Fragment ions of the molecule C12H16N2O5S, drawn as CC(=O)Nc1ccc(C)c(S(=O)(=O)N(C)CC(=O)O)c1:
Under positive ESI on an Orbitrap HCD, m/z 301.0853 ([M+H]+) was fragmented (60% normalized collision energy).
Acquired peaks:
major (> 30 %): m/z 79.0539, 106.0647 [C7H8N+]
moderate (5–30 %): m/z 43.0177 [C2H3O+], 44.0493 [C2H6N+], 95.0487, 107.0487, 120.0804 [C8H10N+], 148.0753 [C9H10NO+]
minor (≤ 5 %): m/z 55.0540, 79.0209, 84.0804, 124.0211 [C6H6NS+]
